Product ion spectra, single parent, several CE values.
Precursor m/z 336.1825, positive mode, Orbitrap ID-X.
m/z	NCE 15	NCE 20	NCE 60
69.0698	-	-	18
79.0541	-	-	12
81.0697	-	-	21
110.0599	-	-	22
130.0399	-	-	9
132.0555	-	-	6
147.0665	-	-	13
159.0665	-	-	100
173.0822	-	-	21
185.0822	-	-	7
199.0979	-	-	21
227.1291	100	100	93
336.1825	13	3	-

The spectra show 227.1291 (C13H15N4+) as the strongest signal at low energy, with 159.0665 (C8H7N4+) taking its place at high energy.
Which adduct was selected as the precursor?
[M+H]+
Can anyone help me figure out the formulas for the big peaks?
227.1291 C13H15N4+; 199.0979 C11H11N4+; 173.0822 C9H9N4+; 159.0665 C8H7N4+; 147.0665 C7H7N4+; 110.0599 C6H8NO+; 81.0697 C6H9+; 79.0541 C6H7+
Empirical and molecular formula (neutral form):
C19H21N5O
Deduced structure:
Cc1cnccc1OCC1CCN(c2ncnc3cnccc23)CC1
